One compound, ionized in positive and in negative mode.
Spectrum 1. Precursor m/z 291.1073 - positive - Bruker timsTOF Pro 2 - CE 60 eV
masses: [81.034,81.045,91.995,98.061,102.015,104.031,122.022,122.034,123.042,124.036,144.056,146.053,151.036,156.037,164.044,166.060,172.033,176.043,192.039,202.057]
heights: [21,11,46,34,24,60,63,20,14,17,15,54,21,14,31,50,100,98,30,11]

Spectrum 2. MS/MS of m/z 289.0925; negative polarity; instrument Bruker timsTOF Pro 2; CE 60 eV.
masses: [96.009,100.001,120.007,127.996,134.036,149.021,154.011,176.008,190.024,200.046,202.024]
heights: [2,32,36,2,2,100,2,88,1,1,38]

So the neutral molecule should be 290.1000 from 291.1073 as [M+H]+; 290.0998 from 289.0925 as [M-H]-.
{"formula": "C11H13F3N4O2", "fragments": "from the [M-H]- precursor, 202.024 C7H3F3N3O-; 176.008 C5HF3N3O-; 120.007 C4HF3N-", "smiles": "c1(NC(=O)C2CCC2C(N)=O)cc(C(F)(F)F)n(C)n1"}
